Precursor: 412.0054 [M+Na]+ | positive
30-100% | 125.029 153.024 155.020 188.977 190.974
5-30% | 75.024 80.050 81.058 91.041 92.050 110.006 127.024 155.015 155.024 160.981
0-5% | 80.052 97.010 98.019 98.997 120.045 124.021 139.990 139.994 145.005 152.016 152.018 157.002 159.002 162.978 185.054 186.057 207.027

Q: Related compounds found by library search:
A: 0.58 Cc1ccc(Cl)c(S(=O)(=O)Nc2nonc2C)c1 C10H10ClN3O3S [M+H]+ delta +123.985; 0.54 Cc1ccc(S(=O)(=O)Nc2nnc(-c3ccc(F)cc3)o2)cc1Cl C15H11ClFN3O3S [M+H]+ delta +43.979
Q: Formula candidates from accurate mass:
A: C10H4F4N9O2P (0.0 ppm), C15H16ClNO5S2 (+0.9 ppm), C9H17ClN5O4PS2 (+3.5 ppm), C19H7F4NO2S (+7.2 ppm); 190 CHNOPSFCl formulas within 10 ppm
Q: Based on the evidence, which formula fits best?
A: C15H16ClNO5S2
Q: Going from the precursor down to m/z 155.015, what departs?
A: C8H9ClNNaO3S
Q: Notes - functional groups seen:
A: ester; methoxy; sulfonamide; benzene ring; thiophene; aryl chloride
Q: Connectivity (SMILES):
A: COC(=O)c1c(NS(=O)(=O)c2ccc(OC)c(Cl)c2)sc(C)c1C
Q: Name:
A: methyl 2-(3-chloro-4-methoxybenzenesulfonamido)-4,5-dimethylthiophene-3-carboxylate
Q: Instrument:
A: Bruker timsTOF Pro 2
Q: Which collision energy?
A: 60 eV
Q: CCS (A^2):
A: 194.0
